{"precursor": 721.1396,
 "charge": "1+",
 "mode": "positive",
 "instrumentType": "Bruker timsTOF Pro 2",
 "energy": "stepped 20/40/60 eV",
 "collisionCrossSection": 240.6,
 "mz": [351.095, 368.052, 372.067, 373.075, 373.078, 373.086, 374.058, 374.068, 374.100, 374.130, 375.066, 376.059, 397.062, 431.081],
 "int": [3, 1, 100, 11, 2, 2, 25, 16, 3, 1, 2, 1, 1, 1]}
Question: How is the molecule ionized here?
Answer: [2M+Na]+
Question: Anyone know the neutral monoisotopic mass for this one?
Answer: 349.0764
Question: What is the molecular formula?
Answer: C15H16ClN5OS
